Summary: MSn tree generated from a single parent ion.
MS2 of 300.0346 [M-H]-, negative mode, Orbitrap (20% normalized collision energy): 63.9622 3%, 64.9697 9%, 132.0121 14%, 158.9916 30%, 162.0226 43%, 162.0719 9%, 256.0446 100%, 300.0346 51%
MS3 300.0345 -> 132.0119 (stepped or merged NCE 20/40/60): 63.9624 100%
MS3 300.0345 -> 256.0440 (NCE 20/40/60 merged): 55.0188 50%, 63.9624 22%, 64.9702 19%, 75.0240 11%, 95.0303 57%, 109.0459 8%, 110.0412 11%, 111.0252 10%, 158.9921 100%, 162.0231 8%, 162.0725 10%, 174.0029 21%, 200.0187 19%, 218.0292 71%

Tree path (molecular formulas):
C12H11FNO5S- -(C8H5FO3)-> C4H6NO2S-
C12H11FNO5S- -(CO2)-> C11H11FNO3S-
FORMULA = C12H12FNO5S
SMILES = O=C(O)c1cc(F)cc(S(=O)(=O)N2CCOC3CC32)c1
